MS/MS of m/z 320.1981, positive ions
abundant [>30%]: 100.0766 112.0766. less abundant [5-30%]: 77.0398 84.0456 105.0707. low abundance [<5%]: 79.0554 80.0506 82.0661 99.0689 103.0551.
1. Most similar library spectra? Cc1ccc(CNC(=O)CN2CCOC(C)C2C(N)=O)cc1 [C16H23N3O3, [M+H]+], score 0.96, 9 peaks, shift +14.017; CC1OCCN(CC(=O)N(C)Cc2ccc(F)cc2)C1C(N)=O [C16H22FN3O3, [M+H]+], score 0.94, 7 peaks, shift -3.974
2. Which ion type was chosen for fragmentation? [M+H]+
3. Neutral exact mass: 319.1896
4. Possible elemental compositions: C17H25N3O3 (+3.9 ppm), C17H25F4N (-4.7 ppm), C11H26N7O2P (+7.1 ppm), C12H25F4N3O2 (+7.9 ppm); 18 CHNOPSFCl formulas within 10 ppm
5. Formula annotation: C17H25N3O3
6. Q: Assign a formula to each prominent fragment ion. 112.0766 C6H10NO+; 105.0707 C8H9+; 103.0551 C8H7+; 100.0766 C5H10NO+; 99.0689 C5H9NO+; 84.0456 C4H6NO+; 82.0661 C5H8N+; 77.0398 C6H5+
7. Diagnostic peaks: 100.0766 = methylene-morpholinium; 77.0398 = phenyl
8. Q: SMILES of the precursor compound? Cc1ccccc1CN(C)C(=O)CN1CCOC(C)C1C(N)=O
9. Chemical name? (2R,3S)-2-methyl-4-({methyl[(2-methylphenyl)methyl]carbamoyl}methyl)morpholine-3-carboxamide
10. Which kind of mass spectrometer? Bruker timsTOF Pro 2
11. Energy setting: 60 eV
